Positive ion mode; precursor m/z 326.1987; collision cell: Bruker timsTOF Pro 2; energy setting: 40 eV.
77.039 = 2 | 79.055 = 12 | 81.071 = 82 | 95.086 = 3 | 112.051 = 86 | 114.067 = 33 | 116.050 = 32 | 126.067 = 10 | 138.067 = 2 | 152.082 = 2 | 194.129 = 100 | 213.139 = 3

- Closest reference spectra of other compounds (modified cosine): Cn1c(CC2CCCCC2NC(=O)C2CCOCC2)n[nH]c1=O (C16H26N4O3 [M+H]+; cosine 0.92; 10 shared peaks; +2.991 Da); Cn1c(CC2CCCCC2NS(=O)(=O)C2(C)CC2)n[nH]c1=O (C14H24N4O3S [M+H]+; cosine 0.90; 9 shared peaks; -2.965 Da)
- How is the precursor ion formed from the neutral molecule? [M+H]+
- What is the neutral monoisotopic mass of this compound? 325.1903
- Which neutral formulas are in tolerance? C18H23N5O (+3.6 ppm), C13H29FN3O3P (-5.0 ppm), C15H33ClNO2P (-7.1 ppm); 19 CHNOPSFCl formulas within 10 ppm
- So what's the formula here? C18H23N5O
- Structure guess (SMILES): Cn1c(CC2CCCCC2NCc2ccc(C#N)cc2)n[nH]c1=O
